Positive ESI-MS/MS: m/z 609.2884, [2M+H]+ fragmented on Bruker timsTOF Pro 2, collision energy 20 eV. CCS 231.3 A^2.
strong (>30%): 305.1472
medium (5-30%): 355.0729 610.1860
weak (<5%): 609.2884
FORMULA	C14H19F3N2O2
PRECURSOR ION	C28H39F6N4O4+
